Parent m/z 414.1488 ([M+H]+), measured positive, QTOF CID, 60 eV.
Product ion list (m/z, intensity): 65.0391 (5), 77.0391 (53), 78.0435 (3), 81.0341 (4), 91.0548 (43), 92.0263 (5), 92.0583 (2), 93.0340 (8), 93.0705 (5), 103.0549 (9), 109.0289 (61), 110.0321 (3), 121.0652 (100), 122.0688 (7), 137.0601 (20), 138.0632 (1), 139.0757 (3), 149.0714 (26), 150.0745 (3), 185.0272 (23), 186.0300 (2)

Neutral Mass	413.1409
Precursor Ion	C21H24N3O4S+
Fragments	121.0652 C8H9O+; 91.0548 C7H7+; 77.0391 C6H5+
Diagnostic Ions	77.0391 = phenyl
Formula	C21H23N3O4S
Rdbe	12
Groups	sulfonamide, benzene ring, piperidine
Smiles	c1(C2CCCCN2S(=O)(=O)c2ccc(OCC)cc2)nc(-c2ccccc2)no1
Name	1-(4-ethoxybenzenesulfonyl)-2-(3-phenyl-1,2,4-oxadiazol-5-yl)piperidine
